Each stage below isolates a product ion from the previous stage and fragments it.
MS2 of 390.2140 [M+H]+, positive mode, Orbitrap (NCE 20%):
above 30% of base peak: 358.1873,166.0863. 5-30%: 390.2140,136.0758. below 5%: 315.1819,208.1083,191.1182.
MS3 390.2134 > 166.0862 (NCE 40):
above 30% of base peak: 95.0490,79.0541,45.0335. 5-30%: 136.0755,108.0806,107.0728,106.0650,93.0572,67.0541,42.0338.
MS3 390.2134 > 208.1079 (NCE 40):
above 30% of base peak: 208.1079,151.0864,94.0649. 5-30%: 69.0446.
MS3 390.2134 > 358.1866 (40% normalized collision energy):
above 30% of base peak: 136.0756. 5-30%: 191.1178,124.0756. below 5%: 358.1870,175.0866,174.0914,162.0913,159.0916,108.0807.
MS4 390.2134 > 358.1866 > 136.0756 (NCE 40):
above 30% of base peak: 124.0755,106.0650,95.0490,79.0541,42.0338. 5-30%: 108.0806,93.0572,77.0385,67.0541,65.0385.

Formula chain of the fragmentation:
C19H28N5O4+ -(C10H16N4O2)-> C9H12NO2+
C19H28N5O4+ -(C9H14N2O2)-> C10H14N3O2+
C19H28N5O4+ -(CH4O)-> C18H24N5O3+ -(C10H14N4O2)-> C8H10NO+
- What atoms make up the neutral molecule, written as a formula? C19H27N5O4
- Give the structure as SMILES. COCc1cnc(OC)c(CNC2CCN(c3cc(=O)n(C)c(=O)n3C)C2)c1
